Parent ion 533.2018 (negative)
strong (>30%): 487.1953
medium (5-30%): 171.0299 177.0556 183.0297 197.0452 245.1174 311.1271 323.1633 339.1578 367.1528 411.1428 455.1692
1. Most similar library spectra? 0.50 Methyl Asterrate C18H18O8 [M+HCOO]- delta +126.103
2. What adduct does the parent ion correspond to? [M+HCOO]-
3. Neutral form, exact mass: 488.2046
4. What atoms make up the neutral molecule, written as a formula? C26H32O9
5. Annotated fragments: 487.1953 C26H31O9-; 455.1692 C25H27O8-; 411.1428 C23H23O7-
6. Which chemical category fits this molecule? Lipids and lipid-like molecules > Steroids and steroid derivatives > Steroid lactones
7. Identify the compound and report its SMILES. C=C1CC2C3(C)C(=C(O)C(=O)C2(C)C2(C(=O)OC)C(=O)C(C)OC(=O)C12C)C(C)(C)C(=O)CC3O
8. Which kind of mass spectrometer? Orbitrap ID-X, MSn scans merged into one pseudo-MS2
9. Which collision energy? NCE 15/20/40/60 merged
